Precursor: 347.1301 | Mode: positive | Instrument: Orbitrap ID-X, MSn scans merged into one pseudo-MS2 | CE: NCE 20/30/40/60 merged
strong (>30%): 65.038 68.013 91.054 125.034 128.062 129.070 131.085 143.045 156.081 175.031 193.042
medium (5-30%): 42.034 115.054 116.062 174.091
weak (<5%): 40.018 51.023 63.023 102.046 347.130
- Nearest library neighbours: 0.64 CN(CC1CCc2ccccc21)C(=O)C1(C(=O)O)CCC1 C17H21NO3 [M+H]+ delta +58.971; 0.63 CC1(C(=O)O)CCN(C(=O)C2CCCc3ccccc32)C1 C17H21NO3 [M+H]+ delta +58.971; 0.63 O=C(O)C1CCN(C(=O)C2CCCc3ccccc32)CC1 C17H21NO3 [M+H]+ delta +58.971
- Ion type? [M+H]+
- Formulas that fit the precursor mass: C23H14N4 (+2.8 ppm), C13H27ClO6S (+3.3 ppm), C19H19FO5 (+3.4 ppm), C17H16F2N4O2 (-3.8 ppm), C17H21F3O2S (+4.0 ppm); 42 CHNOPSFCl formulas within 5 ppm
- What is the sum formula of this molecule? C17H16F2N4O2
- Precursor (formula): C17H17F2N4O2+
- What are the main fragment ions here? 131.085 C10H11+, 129.070 C10H9+, 91.054 C7H7+
- Annotated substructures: benzene ring; pyrazole
- Deduced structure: C1CCc2ccccc2C1c1noc(-c2cc(OC(F)F)n(C)n2)n1
